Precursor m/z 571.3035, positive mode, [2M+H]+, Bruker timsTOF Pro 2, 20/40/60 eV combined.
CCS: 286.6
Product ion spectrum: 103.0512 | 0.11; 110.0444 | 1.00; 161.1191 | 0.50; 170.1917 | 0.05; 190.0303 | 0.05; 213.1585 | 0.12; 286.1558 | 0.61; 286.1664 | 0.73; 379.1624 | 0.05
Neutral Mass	285.1477
Formula	C16H19N3O2
Groups	amide, methoxy, benzene ring, pyrrolidine, imidazole
Smiles	COc1ccc(C2CCCN2C(=O)c2nc[nH]c2C)cc1
Name	4-[2-(4-methoxyphenyl)pyrrolidine-1-carbonyl]-5-methyl-1H-imidazole
